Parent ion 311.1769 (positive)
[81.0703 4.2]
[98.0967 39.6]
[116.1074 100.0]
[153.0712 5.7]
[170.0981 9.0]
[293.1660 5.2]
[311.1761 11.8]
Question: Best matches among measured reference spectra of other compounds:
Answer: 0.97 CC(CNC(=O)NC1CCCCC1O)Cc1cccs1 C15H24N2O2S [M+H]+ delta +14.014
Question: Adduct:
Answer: [M+H]+
Question: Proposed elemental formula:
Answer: C16H23FN2O3
Question: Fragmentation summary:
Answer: 170.0981 C9H13FNO+; 116.1074 C6H14NO+; 98.0967 C6H12N+
Question: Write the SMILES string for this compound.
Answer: COc1cc(CCNC(=O)NC2CCCCC2O)ccc1F
Question: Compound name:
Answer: 3-[2-(4-fluoro-3-methoxyphenyl)ethyl]-1-(2-hydroxycyclohexyl)urea
Question: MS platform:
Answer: Bruker timsTOF Pro 2
Question: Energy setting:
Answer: 20 eV
Question: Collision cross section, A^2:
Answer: 165.1
